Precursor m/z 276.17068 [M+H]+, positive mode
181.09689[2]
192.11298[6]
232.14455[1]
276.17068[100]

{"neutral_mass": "275.1634", "candidate_formulas": "C15H21N3O2 (+0.1 ppm), C8H21N9S (-2.4 ppm), C10H21F4N3O (+4.8 ppm); 5 CHNOPSFCl formulas within 5 ppm", "formula": "C15H21N3O2", "smiles": "CN(C(=O)CC1CC1)c1ccc(N2CCOCC2)nc1", "instrument": "Orbitrap ID-X", "collision_energy": "20% (normalized)"}
